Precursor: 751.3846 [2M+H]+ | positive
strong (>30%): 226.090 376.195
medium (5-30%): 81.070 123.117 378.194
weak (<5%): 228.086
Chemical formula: C21H29NO3S. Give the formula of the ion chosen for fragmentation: C42H59N2O6S2+. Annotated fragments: 376.195 C21H30NO3S+; 226.090 C11H16NO2S+; 123.117 C9H15+; 81.070 C6H9+. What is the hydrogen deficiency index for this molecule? 8. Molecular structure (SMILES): O=C(C1CCC2(CCC2)CC1)N1CCC(S(=O)(=O)c2ccccc2)CC1. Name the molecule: 4-(benzenesulfonyl)-1-{spiro[3.5]nonane-7-carbonyl}piperidine. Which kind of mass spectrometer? Bruker timsTOF Pro 2. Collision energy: stepped 20/40/60 eV.
